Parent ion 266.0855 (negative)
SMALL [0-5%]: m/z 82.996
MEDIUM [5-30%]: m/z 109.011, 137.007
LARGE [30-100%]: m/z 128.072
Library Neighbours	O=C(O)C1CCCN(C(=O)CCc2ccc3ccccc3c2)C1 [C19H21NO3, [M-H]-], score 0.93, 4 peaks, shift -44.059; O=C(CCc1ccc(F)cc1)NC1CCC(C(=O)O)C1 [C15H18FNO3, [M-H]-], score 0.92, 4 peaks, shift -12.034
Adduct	[M-H]-
Neutral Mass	267.0929
Candidate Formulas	C13H17NO3S (-0.5 ppm), C8H18ClN5OS (+2.7 ppm), C14H10FN5 (+2.8 ppm), C10H18FNO4S (-4.8 ppm), C10H19Cl2N3O (+8.5 ppm); 19 CHNOPSFCl formulas within 10 ppm
Formula	C13H17NO3S
Rdbe	6
Smiles	O=C(O)C1CCCCN1C(=O)CCc1ccsc1
Instrument	Bruker timsTOF Pro 2
Collision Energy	40 eV
Ccs	164.2
